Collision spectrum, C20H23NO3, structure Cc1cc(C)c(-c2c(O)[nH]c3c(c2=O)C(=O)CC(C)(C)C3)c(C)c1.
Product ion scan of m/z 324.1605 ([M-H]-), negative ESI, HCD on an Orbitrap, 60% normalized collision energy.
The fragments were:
strong (>30%): 159.0807 280.1697
medium (5-30%): 157.1014 198.1279 264.1383 308.1283 324.1596
weak (<5%): 144.0572 306.1491
